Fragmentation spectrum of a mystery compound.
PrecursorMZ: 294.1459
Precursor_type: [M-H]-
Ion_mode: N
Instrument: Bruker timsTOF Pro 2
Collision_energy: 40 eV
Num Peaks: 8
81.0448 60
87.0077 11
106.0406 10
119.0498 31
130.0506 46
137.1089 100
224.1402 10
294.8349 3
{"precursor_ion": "C14H20N3O4-", "formula": "C14H21N3O4", "rdbe": "6", "smiles": "CC(C)(C)n1ncc(C(=O)N2CCOC(C(=O)O)C2)c1C"}
